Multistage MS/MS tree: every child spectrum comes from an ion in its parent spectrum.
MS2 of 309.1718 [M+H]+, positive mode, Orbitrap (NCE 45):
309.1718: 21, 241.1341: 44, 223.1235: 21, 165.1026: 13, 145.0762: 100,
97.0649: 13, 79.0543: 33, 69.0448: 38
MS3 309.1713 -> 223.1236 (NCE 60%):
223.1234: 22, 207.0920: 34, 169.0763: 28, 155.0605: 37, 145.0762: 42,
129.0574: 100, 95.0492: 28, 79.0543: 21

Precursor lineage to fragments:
C18H21N4O+ -(C3H6N2O)-> C15H15N2+
MolecularFormula: C18H20N4O. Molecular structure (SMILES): C1C(Cn2cccn2)CC(Nc2ccnc3ccccc23)C1O.
